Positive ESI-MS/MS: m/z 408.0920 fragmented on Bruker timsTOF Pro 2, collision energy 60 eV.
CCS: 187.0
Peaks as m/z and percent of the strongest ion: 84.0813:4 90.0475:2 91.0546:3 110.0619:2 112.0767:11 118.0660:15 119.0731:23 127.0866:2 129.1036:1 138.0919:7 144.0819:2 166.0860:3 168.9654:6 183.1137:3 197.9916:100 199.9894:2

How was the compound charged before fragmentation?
[M+H]+
Provide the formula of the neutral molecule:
C18H22BrN3O3
Peak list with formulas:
197.9916 C8H9BrN+; 119.0731 C8H9N+; 118.0660 C8H8N+
Diagnostic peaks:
84.0813 = tetrahydropyridinium (piperidine type)
What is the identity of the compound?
1-[1-(4-bromo-3-methylphenyl)-5-oxopyrrolidine-3-carbonyl]piperidine-4-carboxamide
In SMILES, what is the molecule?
Cc1cc(N2CC(C(=O)N3CCC(C(N)=O)CC3)CC2=O)ccc1Br
